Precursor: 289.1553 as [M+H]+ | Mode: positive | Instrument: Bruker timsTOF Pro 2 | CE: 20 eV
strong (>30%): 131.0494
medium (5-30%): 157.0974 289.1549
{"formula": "C16H20N2O3", "fragments": "157.0974 C7H13N2O2+; 131.0494 C9H7O+", "rdbe": "8", "smiles": "O=C(O)CCN1CCN(Cc2cc3ccccc3o2)CC1", "name": "3-{4-[(1-benzofuran-2-yl)methyl]piperazin-1-yl}propanoic acid"}
